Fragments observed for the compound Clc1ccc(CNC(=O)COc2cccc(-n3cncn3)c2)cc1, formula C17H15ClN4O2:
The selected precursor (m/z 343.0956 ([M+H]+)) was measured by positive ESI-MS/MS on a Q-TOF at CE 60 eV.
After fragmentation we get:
**Major** 79.042	106.053	125.016	133.064	162.066
**Moderate** 89.039	92.026	93.034	99.000	132.056	135.055	145.064	146.071	161.059	174.067
Ion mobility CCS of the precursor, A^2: 168.8
